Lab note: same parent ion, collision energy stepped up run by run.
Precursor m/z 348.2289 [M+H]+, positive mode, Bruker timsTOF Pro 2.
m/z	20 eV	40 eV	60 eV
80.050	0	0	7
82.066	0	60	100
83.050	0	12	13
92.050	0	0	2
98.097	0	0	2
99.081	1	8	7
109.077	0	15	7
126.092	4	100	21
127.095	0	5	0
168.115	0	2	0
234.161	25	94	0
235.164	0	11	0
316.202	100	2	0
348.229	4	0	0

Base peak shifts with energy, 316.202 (C18H26N3O2+) first, then 82.066 (C5H8N+) at the top of the ramp.
Formula: C19H29N3O3
Smiles: C1CCC1C(=O)N1CCC(Cc2nc(C3(OC)CCCC3)no2)CC1
